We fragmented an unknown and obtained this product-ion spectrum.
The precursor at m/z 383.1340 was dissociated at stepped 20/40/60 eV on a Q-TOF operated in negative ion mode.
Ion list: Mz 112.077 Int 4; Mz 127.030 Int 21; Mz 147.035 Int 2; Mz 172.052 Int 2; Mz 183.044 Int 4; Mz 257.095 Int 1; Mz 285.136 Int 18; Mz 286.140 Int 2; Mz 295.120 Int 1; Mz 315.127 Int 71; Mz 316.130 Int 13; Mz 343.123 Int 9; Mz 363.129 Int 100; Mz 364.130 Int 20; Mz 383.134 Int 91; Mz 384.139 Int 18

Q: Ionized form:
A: [M-H]-
Q: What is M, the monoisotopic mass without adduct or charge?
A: 384.1409
Q: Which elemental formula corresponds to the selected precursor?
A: C17H18F3N4O3-
Q: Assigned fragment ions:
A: 363.129 C17H17F2N4O3-; 343.123 C17H16FN4O3-; 127.030 C8H3N2-
Q: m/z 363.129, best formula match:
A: C17H17F2N4O3-
Q: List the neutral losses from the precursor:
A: FH (hydrogen fluoride) to 363.129
Q: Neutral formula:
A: C17H19F3N4O3
Q: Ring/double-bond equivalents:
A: 9
Q: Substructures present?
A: amide, benzene ring, pyrrolidine, imidazole, trifluoromethyl
Q: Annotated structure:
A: CNC(=O)C1(C)CCN(C(=O)c2ccc3c(c2)[nH]c(=O)n3CC(F)(F)F)C1
